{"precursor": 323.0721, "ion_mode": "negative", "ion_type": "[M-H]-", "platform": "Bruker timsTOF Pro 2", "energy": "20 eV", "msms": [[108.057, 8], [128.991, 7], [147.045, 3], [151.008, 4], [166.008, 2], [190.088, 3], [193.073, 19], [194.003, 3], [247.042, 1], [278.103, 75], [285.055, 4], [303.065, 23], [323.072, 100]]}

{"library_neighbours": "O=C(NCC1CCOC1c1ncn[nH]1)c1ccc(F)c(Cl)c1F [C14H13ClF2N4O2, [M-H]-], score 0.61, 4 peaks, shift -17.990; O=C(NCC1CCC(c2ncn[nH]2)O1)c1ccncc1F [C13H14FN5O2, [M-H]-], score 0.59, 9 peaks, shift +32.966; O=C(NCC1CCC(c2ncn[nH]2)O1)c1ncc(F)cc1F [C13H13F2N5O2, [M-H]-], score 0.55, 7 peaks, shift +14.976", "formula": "C14H14ClFN4O2", "precursor_ion": "C14H13ClFN4O2-", "smiles": "O=C(NCC1CCC(c2ncn[nH]2)O1)c1ccc(Cl)cc1F"}
